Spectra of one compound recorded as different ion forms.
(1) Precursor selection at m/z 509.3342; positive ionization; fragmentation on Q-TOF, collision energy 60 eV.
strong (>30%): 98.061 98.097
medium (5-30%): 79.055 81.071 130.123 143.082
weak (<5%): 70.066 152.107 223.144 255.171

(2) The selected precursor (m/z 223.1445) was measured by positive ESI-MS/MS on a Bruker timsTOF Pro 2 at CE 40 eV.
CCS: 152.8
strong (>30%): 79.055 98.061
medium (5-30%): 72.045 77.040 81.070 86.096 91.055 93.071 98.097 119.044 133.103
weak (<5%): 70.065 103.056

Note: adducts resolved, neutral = 254.1635 from 509.3342 as [2M+H]+, 254.1634 from 223.1445 as [M+H-CH3OH]+.
Question: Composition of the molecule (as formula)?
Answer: C13H22N2O3
Question: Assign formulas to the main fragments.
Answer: from the [2M+H]+ precursor, 143.082 C6H11N2O2+; 98.097 C6H12N+; 98.061 C5H8NO+; 81.071 C6H9+; 79.055 C6H7+
Question: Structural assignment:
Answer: COCC1(CNC(=O)C2CCCC(=O)N2)CCC1
